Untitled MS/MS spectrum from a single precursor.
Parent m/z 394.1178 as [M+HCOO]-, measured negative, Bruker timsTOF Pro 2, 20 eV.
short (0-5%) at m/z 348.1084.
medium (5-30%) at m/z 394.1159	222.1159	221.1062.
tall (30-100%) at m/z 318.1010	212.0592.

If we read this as [M+HCOO]-, the neutral should be 394.1178 - 44.9982 = 349.1196 Da.
My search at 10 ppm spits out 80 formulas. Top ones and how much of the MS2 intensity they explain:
C14H23NO7S +0.2 ppm, 100%
C17H20ClN3O3 +0.8 ppm, 100%
C16H12FN9 -1.1 ppm, 100%
C18H15F4N3 -1.8 ppm, 100%
Spectrum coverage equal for C17H20ClN3O3 and C16H12FN9. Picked C17H20ClN3O3, +0.8 ppm, RDBE 9.
Sub-formulas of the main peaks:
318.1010 C16H17ClN3O2-, loss of C2H4O3
212.0592 C9H11ClN3O-, loss of C9H10O4
Final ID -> Cc1nn(CC(=O)N2CCOc3ccccc3C2CO)c(C)c1Cl | C17H20ClN3O3
